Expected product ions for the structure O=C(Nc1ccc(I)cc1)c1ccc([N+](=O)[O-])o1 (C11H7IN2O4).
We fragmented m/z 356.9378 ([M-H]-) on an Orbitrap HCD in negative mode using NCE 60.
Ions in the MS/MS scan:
mz,intensity
45.9930,999
65.0028,692
126.9046,142
41.9981,47
112.0035,36
